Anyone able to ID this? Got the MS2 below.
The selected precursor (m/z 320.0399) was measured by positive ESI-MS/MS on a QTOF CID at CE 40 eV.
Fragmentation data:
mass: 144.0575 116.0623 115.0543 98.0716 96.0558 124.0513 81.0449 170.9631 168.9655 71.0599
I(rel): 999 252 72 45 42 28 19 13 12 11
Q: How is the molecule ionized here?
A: [M+H]+
Q: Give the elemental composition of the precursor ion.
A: C14H15BrN3O+
Q: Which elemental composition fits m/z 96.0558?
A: C4H6N3+
Q: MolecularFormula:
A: C14H14BrN3O
Q: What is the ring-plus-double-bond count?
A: 9
Q: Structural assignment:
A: Cn1cc(NC(=O)C2CC2c2ccc(Br)cc2)cn1
